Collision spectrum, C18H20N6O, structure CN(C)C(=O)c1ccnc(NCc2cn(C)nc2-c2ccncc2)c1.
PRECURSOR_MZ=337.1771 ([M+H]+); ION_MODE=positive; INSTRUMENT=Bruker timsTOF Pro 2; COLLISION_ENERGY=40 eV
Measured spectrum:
172.088 999 <C10H10N3+>
160.088 475 <C9H10N3+>
178.098 320 <C9H12N3O+>
157.064 108
131.061 84 <C8H7N2+>
145.077 55
104.050 44
171.079 42
117.058 41
155.060 41 <C10H7N2+>
156.069 31 <C10H8N2+>
118.066 25
149.071 22 <C8H9N2O+>
143.073 21
144.069 21
Collision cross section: 174.1
